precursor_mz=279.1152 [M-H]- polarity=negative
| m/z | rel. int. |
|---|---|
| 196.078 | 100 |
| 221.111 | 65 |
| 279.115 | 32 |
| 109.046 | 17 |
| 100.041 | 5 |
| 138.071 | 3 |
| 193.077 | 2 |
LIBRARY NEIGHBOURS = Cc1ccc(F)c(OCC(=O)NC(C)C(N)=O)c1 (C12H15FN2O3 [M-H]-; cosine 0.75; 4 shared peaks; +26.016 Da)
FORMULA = C14H17FN2O3
PRECURSOR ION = C14H16FN2O3-
FRAGMENTS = 221.111 C12H14FN2O-; 109.046 C7H6F-; 100.041 C4H6NO2-
GROUPS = amide; lactam; benzene ring; morpholine; aryl fluoride
SMILES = Cc1ccc(CNC(=O)CN2CCOCC2=O)cc1F
INSTRUMENT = Bruker timsTOF Pro 2
COLLISION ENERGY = 20/40/60 eV combined
CCS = 168.8
